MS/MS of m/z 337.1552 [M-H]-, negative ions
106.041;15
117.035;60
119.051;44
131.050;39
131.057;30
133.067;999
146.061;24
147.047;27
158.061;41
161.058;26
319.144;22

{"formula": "C20H22N2O3", "fragments": "158.061 C10H8NO-, 133.067 C9H9O-, 131.050 C9H7O-, 119.051 C8H7O-, 117.035 C8H5O-", "name": "N-{[3-(ethylcarbamoyl)phenyl]methyl}-3,4-dihydro-2H-1-benzopyran-3-carboxamide", "smiles": "c1cccc2c1OCC(C(=O)NCc1cccc(C(=O)NCC)c1)C2", "instrument": "Bruker timsTOF Pro 2", "collision_energy": "40 eV", "ccs": "186.6"}
